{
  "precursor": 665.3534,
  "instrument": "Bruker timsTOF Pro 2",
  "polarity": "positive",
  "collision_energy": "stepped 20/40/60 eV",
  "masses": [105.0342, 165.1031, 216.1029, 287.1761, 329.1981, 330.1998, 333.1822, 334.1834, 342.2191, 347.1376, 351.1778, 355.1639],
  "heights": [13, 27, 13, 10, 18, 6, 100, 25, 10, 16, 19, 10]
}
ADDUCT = [2M+H]+
NEUTRAL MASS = 332.1736
PRECURSOR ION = C36H49N4O8+
FRAGMENTS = 333.1822 C18H25N2O4+; 165.1031 C9H13N2O+; 105.0342 C7H5O+
DIAGNOSTIC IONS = 105.0342 = benzoyl
FORMULA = C18H24N2O4
RDBE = 8
GROUPS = carboxylic acid, amide, benzene ring, piperidine
SMILES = CC(C)C(NC(=O)C1CCN(C(=O)c2ccccc2)CC1)C(=O)O
NAME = (2R)-2-[(1-benzoylpiperidin-4-yl)formamido]-3-methylbutanoic acid
